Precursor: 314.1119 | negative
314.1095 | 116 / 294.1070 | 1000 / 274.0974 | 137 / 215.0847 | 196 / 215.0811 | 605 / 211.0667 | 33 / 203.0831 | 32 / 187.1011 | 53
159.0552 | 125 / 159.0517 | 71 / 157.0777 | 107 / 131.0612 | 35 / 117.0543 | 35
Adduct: [M-H]-
Neutral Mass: 315.1195
Formula: C14H16F3N3O2
Groups: amide; lactam; aniline nitrogen; benzene ring; trifluoromethyl
Smiles: C1CN(CC(F)(F)F)C(=O)C1Nc1cccc(C)c1C(N)=O
Instrument: Bruker timsTOF Pro 2
Collision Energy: 20 eV
Ccs: 168.2
